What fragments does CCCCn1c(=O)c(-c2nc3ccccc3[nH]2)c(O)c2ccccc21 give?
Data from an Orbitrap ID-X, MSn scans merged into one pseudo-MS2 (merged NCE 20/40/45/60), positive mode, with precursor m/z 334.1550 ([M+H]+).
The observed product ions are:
abundant (>30%) | 120.044 278.092 334.155
less abundant (5-30%) | 65.038 92.049 131.060 159.055 232.087
